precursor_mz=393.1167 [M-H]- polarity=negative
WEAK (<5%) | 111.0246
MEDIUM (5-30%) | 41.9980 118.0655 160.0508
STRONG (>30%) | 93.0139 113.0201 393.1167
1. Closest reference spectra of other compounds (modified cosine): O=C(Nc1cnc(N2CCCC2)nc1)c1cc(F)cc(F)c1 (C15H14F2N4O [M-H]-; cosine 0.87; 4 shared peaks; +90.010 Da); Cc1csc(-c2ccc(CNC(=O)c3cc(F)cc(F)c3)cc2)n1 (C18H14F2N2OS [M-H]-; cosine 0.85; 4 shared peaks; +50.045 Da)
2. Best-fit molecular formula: C21H16F2N4O2
3. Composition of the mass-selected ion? C21H15F2N4O2-
4. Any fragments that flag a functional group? 41.9980 = cyanate
5. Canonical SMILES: O=C(Nc1ccc(N2CCN(c3ccccc3)C2=O)nc1)c1cc(F)cc(F)c1
6. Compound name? 3,5-DIFLUORO-N-[6-(2-OXO-3-PHENYLIMIDAZOLIDIN-1-YL)PYRIDIN-3-YL]BENZAMIDE
7. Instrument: Orbitrap ID-X
8. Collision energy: stepped or merged NCE 20/60
